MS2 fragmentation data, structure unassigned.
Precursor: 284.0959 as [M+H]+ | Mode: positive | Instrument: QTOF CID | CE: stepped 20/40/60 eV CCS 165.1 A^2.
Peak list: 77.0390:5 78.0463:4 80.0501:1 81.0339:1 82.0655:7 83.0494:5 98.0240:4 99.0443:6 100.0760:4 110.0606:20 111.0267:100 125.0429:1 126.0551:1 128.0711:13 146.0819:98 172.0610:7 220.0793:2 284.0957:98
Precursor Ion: C13H18NO4S+
Fragments: 172.0610 C7H10NO4+; 146.0819 C6H12NO3+; 128.0711 C6H10NO2+; 111.0267 C6H7S+; 110.0606 C6H8NO+; 99.0443 C5H7O2+; 83.0494 C5H7O+; 82.0655 C5H8N+
Formula: C13H17NO4S
Groups: carboxylic acid; amide; alcohol; piperidine; thiophene
Smiles: Cc1ccc(CC(=O)N2CCC(O)(C(=O)O)CC2)s1
